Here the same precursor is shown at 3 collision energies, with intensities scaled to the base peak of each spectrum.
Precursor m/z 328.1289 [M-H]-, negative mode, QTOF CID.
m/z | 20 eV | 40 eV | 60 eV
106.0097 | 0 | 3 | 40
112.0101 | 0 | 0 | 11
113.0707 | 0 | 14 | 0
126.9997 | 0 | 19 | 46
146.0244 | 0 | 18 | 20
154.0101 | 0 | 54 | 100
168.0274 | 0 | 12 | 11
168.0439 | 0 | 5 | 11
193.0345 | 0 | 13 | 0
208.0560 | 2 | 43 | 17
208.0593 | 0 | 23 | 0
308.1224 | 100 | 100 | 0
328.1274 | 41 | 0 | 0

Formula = C15H18F3N3O2
Smiles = CN(C)C(=O)N1CCC(C(=O)Nc2cc(F)c(F)cc2F)CC1
